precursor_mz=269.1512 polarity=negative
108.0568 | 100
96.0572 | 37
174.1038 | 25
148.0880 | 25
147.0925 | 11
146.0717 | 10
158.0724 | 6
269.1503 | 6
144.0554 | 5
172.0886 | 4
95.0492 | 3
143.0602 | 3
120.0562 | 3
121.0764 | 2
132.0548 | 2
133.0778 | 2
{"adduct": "[M-H]-", "neutral_mass": "270.1593", "formula": "C14H18N6", "fragments": "174.1038 C10H12N3-; 148.0880 C8H10N3-; 147.0925 C9H11N2-; 108.0568 C5H6N3-; 96.0572 C4H6N3-", "smiles": "Cc1nc(C2CN(c3ncnc4c3CCCC4)C2)n[nH]1", "instrument": "Bruker timsTOF Pro 2", "collision_energy": "40 eV", "ccs": "173.9"}
